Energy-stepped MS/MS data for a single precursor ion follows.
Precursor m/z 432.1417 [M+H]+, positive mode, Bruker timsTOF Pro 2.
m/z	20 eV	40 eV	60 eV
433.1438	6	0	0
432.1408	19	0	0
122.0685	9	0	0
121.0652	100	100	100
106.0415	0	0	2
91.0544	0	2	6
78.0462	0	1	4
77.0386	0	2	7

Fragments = 121.0652 C8H9O+
Formula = C21H25N3O3S2
Smiles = O(C)c1ccc(COCC(O)CSc2nc(N)c3c4c(sc3n2)CCCC4)cc1
